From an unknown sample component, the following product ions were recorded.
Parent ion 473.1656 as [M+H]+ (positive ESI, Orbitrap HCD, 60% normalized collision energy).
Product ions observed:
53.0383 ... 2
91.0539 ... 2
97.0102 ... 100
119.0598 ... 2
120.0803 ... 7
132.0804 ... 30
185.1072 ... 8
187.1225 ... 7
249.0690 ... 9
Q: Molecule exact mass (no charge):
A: 472.1603
Q: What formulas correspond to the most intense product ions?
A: 249.0690 C12H13N2O2S+; 187.1225 C12H15N2+; 185.1072 C12H13N2+; 97.0102 C5H5S+
Q: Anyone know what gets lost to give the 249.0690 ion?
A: C11H16N2OS
Q: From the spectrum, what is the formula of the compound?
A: C23H28N4O3S2
Q: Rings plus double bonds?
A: 12
Q: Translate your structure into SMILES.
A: Cc1ccc(-n2nc(C)c(S(=O)(=O)N3CCC(C(=O)NCc4cccs4)CC3)c2C)cc1
